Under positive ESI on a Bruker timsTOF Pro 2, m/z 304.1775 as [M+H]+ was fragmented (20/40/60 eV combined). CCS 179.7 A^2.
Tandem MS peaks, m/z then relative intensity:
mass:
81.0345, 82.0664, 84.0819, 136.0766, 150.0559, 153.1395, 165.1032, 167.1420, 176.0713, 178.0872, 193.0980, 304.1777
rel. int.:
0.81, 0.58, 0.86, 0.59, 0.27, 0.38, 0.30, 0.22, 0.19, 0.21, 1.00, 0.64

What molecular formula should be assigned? C15H21N5O2
Note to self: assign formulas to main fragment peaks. 84.0819 C5H10N+; 82.0664 C5H8N+; 81.0345 C5H5O+
Which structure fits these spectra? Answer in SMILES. Cc1c(C(=O)N(C)Cc2ccco2)nnn1C1CCNCC1
Any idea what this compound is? N-[(furan-2-yl)methyl]-N,5-dimethyl-1-(piperidin-4-yl)-1H-1,2,3-triazole-4-carboxamide
